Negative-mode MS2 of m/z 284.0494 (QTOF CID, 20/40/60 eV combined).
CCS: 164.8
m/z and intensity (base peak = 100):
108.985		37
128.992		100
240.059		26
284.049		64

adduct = [M-H]-
formula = C13H13ClFNO3
smiles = CC1(C(=O)O)CCN(C(=O)c2ccc(Cl)cc2F)C1
